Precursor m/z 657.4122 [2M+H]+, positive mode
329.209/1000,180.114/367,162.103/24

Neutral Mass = 328.2012
Formula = C17H24N6O
Fragments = 329.209 C17H25N6O+; 180.114 C9H14N3O+
Smiles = Cc1noc(C2CCCN(Cc3nnc(C4CC4)n3C3CC3)C2)n1
Instrument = Bruker timsTOF Pro 2
Collision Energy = 20/40/60 eV combined
Ccs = 248.7
